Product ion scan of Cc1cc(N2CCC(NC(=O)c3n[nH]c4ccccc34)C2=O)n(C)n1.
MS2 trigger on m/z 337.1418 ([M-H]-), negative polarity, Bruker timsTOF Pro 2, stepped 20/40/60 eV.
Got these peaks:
337.1407 ... 100 [C17H17N6O2-]
117.0447 ... 66 [C7H5N2-]
160.0528 ... 8 [C8H6N3O-]
219.0890 ... 4 [C10H11N4O2-]
163.0976 ... 3 [C8H11N4-]
160.0640 ... 2
CCS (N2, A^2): 206.9
